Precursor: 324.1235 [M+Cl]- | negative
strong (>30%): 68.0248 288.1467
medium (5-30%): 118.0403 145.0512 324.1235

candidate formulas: C14H19N5O2 (+0.8 ppm), C14H27NOS2 (+2.4 ppm), C9H20ClN9 (+3.7 ppm); 7 CHNOPSFCl formulas within 5 ppm
formula: C14H19N5O2
precursor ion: C14H19ClN5O2-
fragments: 288.1467 C14H18N5O2-, 68.0248 C2H2N3-
smiles: CC(C)(O)C(C)(C)NC(=O)c1ccc(-n2cncn2)nc1
instrument: Orbitrap ID-X
collision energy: NCE 15/20/60 merged
